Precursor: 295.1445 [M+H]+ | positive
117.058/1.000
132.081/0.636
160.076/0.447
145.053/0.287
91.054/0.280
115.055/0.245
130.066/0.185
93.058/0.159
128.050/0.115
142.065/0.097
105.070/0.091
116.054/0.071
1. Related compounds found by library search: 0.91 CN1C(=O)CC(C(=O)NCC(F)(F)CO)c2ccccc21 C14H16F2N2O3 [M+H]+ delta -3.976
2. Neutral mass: 294.1368
3. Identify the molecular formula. C18H18N2O2
4. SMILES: c1cccc(N(C)C(=O)C2CC(=O)N(C)c3ccccc32)c1
5. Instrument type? Bruker timsTOF Pro 2
6. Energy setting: 60 eV
7. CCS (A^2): 164.9
